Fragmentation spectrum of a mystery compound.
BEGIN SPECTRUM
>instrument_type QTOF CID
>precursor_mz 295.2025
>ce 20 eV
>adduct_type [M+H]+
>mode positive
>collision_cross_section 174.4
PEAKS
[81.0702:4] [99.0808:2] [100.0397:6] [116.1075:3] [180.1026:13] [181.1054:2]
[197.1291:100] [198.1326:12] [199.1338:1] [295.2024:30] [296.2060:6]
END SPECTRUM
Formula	C16H26N2O3
Smiles	CC(C)CCC(=O)NC1CCC(N2C(=O)CCC2=O)CC1
